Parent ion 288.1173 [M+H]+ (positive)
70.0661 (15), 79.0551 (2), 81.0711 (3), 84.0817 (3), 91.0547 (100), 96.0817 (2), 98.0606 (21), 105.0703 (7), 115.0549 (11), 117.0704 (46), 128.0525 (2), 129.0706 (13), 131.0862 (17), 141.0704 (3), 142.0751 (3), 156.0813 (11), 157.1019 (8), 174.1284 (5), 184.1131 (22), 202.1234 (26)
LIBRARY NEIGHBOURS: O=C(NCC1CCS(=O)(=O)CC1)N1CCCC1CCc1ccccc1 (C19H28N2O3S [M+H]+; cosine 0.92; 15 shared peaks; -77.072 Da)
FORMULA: C15H17N3OS
DIAGNOSTIC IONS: 91.0547 = benzyl/tropylium; 70.0661 = pyrrolinium (proline/pyrrolidine immonium)
RDBE: 9
SMILES: O=C(c1cnns1)N1CCCC1CCc1ccccc1
INSTRUMENT: Bruker timsTOF Pro 2
COLLISION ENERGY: 40 eV
CCS: 162.3
